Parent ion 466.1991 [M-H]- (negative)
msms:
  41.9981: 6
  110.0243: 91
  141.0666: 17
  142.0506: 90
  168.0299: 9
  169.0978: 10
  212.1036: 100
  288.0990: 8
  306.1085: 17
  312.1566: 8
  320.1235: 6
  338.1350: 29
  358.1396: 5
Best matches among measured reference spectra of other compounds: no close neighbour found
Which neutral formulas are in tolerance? C12H28F3N9O7 (0.0 ppm), C22H30FN3O7 (-0.9 ppm), C17H33F4N3O5S (-2.8 ppm), C20H35ClF5NOS (+3.4 ppm), C20H30ClN7O4 (+3.4 ppm); 100 CHNOPSFCl formulas within 5 ppm
Neutral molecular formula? C22H30FN3O7
Product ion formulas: 338.1350 C15H20N3O6-, 306.1085 C14H16N3O5-, 212.1036 C9H14N3O3-, 169.0978 C8H13N2O2-, 168.0299 C7H6NO4-, 142.0506 C6H8NO3-, 141.0666 C6H9N2O2-, 110.0243 C5H4NO2-
Chemotaxonomic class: Hybrid peptides
What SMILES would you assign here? COC(=O)CC(NC(=O)C(C)NC(=O)C(NC(=O)OCc1ccccc1)C(C)C)C(=O)CF
Instrument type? Orbitrap ID-X
Energy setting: NCE 30
